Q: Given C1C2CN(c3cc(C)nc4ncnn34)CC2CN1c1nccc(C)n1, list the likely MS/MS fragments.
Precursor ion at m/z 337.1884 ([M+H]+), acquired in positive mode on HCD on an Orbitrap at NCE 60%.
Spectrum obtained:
44.0493 (119)
67.0538 (34)
79.0539 (36)
95.0599 (31)
109.0505 (35)
110.0709 (123)
111.0549 (54)
122.0709 (101)
133.0756 (24)
135.0661 (1000)
136.0865 (431)
160.0866 (456)
162.0771 (243)
172.0867 (34)
173.0944 (24)
174.1024 (144)
188.1180 (132)
214.1088 (26)
254.1401 (52)
337.1884 (33)
